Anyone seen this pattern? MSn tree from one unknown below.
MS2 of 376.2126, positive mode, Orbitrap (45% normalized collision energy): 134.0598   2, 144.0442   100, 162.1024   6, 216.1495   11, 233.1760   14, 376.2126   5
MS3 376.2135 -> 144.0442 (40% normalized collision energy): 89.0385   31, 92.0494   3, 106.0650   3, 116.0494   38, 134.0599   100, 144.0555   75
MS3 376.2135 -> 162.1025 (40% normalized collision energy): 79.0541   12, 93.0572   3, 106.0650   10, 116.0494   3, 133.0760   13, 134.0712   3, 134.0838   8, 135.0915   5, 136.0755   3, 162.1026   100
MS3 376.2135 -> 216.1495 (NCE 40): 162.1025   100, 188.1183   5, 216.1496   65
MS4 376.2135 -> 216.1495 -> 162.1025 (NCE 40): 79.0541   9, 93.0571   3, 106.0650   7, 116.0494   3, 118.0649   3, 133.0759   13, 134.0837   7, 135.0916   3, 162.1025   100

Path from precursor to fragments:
C22H26N5O+ -(C13H20N4)-> C9H6NO+
C22H26N5O+ -(C13H14N2O)-> C9H12N3+
C22H26N5O+ -(C9H8N2O)-> C13H18N3+ -(C4H6)-> C9H12N3+
Anyone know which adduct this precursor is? [M+H]+. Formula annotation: C22H25N5O. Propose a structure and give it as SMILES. O=C(NC1CCN(c2cc3c(nn2)CCCC3)CC1)c1cccc2[nH]ccc12.
